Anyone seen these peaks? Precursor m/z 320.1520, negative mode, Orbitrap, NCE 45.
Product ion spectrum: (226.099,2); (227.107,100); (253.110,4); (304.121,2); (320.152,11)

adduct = [M-H]-
formula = C18H19N5O
rdbe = 12
groups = aniline nitrogen, benzene ring, pyrimidine
smiles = Cc1ccc(Oc2ccc(Nc3cc(C(C)C)ncn3)cc2)nn1
